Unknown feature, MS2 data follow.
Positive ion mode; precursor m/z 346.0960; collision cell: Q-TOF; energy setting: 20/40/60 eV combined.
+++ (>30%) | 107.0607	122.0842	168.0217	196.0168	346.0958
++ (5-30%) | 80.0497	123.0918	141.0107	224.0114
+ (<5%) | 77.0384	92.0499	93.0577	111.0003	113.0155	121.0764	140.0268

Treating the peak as [M+H]+ leaves a neutral of 346.0960 - 1.0073 = 345.0887 Da.
At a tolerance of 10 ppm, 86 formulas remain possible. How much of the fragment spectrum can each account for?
C12H13F2N5O5 +0.7 ppm, 100%
C17H16ClN3O3 +2.0 ppm, 100%
C16H16N3O4P +2.6 ppm, 100%
No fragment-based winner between C17H16ClN3O3 and C12H13F2N5O5; C17H16ClN3O3 is assigned (+2.0 ppm, RDBE 11).
Fragments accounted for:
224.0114 C10H7ClNO3+, loss of C7H10N2
196.0168 C9H7ClNO2+, loss of C8H10N2O
168.0217 C8H7ClNO+, loss of C9H10N2O2
141.0107 C7H6ClO+, loss of C10H11N3O2
123.0918 C7H11N2+, loss of C10H6ClNO3
122.0842 C7H10N2+, loss of C10H7ClNO3
121.0764 C7H9N2+, loss of C10H8ClNO3
107.0607 C6H7N2+, loss of C11H10ClNO3
80.0497 C5H6N+, loss of C12H11ClN2O3
Each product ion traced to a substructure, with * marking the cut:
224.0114 *C(=O)CN1C(=O)COc2ccc(Cl)cc21
196.0168 *CN1C(=O)COc2ccc(Cl)cc21
141.0107 *COc1ccc(Cl)cc1*
123.0918 *N(C)Cc1ccncc1
Structure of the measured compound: 2-(6-chloro-3-oxo-3,4-dihydro-2H-1,4-benzoxazin-4-yl)-N-methyl-N-[(pyridin-4-yl)methyl]acetamide, C17H16ClN3O3, CN(Cc1ccncc1)C(=O)CN1C(=O)COc2ccc(Cl)cc21.
